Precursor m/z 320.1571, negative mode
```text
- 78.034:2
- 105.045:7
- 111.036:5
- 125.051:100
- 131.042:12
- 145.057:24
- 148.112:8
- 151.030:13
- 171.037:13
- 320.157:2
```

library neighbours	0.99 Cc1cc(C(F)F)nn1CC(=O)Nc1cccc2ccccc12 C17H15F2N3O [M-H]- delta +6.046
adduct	[M-H]-
formula	C17H21F2N3O
fragments	148.112 C10H14N-, 145.057 C6H7F2N2-, 131.042 C5H5F2N2-, 125.051 C6H6FN2-, 111.036 C5H4FN2-, 105.045 C6H5N2-
smiles	C(C)C(C)c1ccc(NC(=O)Cn2nc(C(F)F)cc2C)cc1
instrument	Orbitrap ID-X
collision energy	45% (normalized)
